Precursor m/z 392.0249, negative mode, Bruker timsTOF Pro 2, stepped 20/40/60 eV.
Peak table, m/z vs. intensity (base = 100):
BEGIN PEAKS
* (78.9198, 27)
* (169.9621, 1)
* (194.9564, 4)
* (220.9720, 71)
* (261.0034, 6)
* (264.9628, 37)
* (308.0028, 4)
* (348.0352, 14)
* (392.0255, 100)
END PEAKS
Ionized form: [M-H]-
Monoisotopic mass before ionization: 393.0324
Precursor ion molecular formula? C16H15BrN3O4-
Main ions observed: 348.0352 C15H15BrN3O2-, 308.0028 C12H11BrN3O2-, 220.9720 C9H6BrN2-, 78.9198 Br-
Assignment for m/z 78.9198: Br-
Mass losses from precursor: CO2 (carbon dioxide) to 348.0352
Diagnostic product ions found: 78.9198 = bromide
What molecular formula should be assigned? C16H16BrN3O4
RDB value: 10
Moieties: carboxylic acid, amide, benzene ring, morpholine, imidazole, aryl bromide
Q: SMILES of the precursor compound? O=C(O)CC1CN(C(=O)c2cn(-c3ccc(Br)cc3)cn2)CCO1
